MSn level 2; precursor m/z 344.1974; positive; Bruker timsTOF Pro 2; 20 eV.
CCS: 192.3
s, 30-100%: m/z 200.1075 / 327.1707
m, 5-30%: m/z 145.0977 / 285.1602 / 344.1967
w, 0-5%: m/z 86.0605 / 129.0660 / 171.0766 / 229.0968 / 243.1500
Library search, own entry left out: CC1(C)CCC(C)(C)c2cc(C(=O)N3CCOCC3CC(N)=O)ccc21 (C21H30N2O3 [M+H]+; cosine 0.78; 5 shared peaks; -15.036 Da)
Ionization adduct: [M+H]+
Neutral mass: 343.1896
Possible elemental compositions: C13H31Cl2N5O (-1.3 ppm), C19H25N3O3 (+1.5 ppm), C15H31ClFNO4 (-7.1 ppm); 39 CHNOPSFCl formulas within 10 ppm
What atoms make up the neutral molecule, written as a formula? C19H25N3O3
Anyone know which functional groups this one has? amide, benzene ring, indole, morpholine
Best-matching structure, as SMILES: CC(C)(C)c1ccc2[nH]c(C(=O)N3CCOCC3CC(N)=O)cc2c1
